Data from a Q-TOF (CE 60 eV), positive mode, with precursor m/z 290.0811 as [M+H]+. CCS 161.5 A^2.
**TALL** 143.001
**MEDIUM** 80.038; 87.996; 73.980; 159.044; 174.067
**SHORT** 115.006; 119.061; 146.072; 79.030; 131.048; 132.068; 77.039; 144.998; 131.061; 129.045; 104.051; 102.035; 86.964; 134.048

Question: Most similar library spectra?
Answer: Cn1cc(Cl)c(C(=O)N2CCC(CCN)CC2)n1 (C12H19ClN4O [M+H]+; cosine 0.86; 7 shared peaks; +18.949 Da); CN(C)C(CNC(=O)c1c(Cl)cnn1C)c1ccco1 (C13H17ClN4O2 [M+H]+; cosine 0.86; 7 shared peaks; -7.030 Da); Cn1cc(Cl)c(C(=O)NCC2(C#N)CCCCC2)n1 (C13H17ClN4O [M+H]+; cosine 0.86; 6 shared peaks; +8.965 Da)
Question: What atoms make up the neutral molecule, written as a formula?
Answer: C13H12ClN5O
Question: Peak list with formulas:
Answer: 174.067 C9H8N3O+; 146.072 C8H8N3+; 143.001 C5H4ClN2O+; 132.068 C8H8N2+; 119.061 C7H7N2+; 115.006 C4H4ClN2+; 80.038 C4H4N2+
Question: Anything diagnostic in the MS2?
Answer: 77.039 = phenyl
Question: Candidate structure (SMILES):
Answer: c12ccccc1nc(NC(=O)c1c(Cl)cnn1C)n2C
